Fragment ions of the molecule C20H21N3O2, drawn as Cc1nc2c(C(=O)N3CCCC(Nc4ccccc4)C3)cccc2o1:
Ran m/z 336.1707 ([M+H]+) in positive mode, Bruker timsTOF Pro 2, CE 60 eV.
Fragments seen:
>30%: 132.045, 160.041
5-30%: 91.019, 104.050, 106.030
<5%: 77.040, 78.035, 84.082
Collision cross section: 175.6
